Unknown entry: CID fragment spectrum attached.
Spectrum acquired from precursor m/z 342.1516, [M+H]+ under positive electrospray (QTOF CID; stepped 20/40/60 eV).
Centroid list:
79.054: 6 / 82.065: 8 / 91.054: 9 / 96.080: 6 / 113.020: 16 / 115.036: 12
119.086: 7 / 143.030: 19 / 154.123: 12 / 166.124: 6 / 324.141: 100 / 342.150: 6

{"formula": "C17H21F2NO4", "smiles": "O=C(COc1cc(F)cc(F)c1)N1CCC(O)(C2CCOC2)CC1", "name": "2-(3,5-difluorophenoxy)-1-[4-hydroxy-4-(oxolan-3-yl)piperidin-1-yl]ethan-1-one"}
